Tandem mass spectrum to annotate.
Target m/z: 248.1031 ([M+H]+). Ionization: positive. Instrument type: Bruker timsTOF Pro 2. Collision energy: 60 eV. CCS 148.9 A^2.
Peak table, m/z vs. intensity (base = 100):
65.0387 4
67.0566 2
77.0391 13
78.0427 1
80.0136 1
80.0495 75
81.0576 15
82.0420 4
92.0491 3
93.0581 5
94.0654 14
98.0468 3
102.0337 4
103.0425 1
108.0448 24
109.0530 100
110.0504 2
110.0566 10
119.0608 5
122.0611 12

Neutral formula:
C12H13N3O3
Putative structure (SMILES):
CC(=O)Nc1ccc(OCc2nnc(C)o2)cc1
